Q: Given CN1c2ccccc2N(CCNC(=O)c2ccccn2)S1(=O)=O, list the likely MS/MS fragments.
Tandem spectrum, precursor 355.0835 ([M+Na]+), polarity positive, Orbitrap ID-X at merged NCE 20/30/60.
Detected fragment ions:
strong (>30%): 291.1218
medium (5-30%): 145.0369 157.0366 355.0831
